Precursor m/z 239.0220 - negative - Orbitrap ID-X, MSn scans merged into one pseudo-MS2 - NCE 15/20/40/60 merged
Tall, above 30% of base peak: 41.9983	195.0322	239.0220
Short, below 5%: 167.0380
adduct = [M-H]-
formula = C10H9ClN2O3
precursor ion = C10H8ClN2O3-
fragments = 195.0322 C9H8ClN2O-, 167.0380 C8H8ClN2-, 41.9983 CNO-
name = 2-chloro-5-(2-oxoimidazolidin-1-yl)benzoic acid
smiles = O=C(O)c1cc(N2CCNC2=O)ccc1Cl
